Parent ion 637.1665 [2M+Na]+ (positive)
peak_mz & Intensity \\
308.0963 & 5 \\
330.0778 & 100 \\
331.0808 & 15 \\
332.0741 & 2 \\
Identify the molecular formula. C15H17NO4S. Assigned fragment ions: 330.0778 C15H17NNaO4S+. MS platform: Bruker timsTOF Pro 2. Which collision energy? stepped 20/40/60 eV. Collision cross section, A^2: 251.6.
